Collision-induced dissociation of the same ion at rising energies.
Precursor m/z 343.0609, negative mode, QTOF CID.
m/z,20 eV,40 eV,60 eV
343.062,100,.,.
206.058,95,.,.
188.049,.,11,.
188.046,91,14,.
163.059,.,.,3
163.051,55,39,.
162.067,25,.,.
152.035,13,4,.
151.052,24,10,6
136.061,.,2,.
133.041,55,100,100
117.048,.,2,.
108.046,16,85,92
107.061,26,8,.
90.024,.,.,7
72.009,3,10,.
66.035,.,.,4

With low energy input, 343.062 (C16H12ClN4O3-) is the prominent product ion; with high energy input, 133.041 (C7H5N2O-) is.
- State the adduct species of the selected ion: [M-H]-
- Fragment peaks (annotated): 163.051 C8H7N2O2-, 151.052 C7H7N2O2-, 133.041 C7H5N2O-, 108.046 C6H6NO-, 107.061 C6H7N2-
- Which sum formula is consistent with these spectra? C16H13ClN4O3
- Structure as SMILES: Cc1ccc(C(=O)NCc2nc(-c3ccc(Cl)cc3)no2)c(=O)[nH]1
